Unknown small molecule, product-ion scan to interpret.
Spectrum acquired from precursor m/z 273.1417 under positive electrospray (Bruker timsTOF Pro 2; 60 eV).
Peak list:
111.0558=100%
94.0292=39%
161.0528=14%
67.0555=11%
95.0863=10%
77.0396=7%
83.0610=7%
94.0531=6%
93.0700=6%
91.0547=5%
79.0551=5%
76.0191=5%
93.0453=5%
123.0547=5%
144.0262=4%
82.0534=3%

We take [M+H]+, so the intact neutral weighs 273.1417 - 1.0073 = 272.1344 Da.
Of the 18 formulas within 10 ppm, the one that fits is C13H18F2N2O2 (+2.9 ppm, RDBE 5).
Diagnostic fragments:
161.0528 C6H7F2N2O+, loss of C7H12O
123.0547 C6H7N2O+, loss of C7H12F2O
111.0558 C5H7N2O+, loss of C8H12F2O
95.0863 C7H11+, loss of C6H8F2N2O2
94.0292 C5H4NO+, loss of C8H15F2NO
93.0700 C7H9+, loss of C6H10F2N2O2
91.0547 C7H7+, loss of C6H12F2N2O2
83.0610 C4H7N2+, loss of C9H12F2O2
67.0555 C5H7+, loss of C8H12F2N2O2
Each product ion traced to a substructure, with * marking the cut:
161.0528 *Nc1ccc(OC(F)F)cn1
111.0558 *Nc1ccc(O*)cn1
95.0863 *CC1(C)CCCC1*
94.0292 *Oc1ccc(*)nc1
Best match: CC1(CO)CCCC1Nc1ccc(OC(F)F)cn1 [C13H18F2N2O2]
